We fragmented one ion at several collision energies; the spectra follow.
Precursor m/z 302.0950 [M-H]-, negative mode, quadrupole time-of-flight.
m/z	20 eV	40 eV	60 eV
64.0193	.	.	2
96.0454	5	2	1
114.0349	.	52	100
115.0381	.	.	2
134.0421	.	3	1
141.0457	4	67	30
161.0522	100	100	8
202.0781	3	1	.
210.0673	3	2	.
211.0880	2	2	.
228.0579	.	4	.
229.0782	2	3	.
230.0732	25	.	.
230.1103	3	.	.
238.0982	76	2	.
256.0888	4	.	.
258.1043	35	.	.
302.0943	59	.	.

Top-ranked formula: C15H14FN3O3
Which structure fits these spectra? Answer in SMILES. O=C(O)C1CCCN1C(=O)c1ccc(-n2cccn2)c(F)c1
